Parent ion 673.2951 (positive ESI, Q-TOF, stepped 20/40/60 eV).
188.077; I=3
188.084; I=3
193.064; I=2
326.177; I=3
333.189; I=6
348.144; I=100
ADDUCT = [2M+Na]+
FORMULA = C17H19N5O2
SMILES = Cc1n[nH]c(C)c1C1COCCN1C(=O)c1cccc2cn[nH]c12
